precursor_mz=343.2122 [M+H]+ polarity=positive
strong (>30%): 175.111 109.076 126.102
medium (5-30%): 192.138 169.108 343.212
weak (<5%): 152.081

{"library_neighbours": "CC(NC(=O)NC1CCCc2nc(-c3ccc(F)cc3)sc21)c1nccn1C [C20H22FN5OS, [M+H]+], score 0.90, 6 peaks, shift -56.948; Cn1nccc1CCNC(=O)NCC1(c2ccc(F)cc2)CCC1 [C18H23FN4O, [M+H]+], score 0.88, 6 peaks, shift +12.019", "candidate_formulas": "C15H31FO7 (-1.3 ppm), C19H26N4O2 (-1.9 ppm), C13H32Cl2N6 (-4.8 ppm); 18 CHNOPSFCl formulas within 5 ppm", "formula": "C19H26N4O2", "smiles": "n1(C)cc(CCNC(=O)NC2CCCc3c(cccc3OC)C2)cn1", "instrument": "Orbitrap ID-X", "collision_energy": "NCE 20"}
